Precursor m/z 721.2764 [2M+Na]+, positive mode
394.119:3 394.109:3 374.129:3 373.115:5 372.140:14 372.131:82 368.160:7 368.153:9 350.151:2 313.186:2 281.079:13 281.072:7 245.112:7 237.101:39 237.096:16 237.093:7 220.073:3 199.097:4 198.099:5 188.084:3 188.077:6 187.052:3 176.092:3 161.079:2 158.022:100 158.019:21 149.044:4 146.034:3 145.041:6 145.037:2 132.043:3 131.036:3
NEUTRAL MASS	349.1426
FORMULA	C20H19N3O3
GROUPS	amide, benzene ring, pyridine
SMILES	c1(C)ccc(C(=O)NCc2cccnc2OCc2ccccc2)c(=O)[nH]1
INSTRUMENT	Bruker timsTOF Pro 2
COLLISION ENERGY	60 eV
CCS	257.6
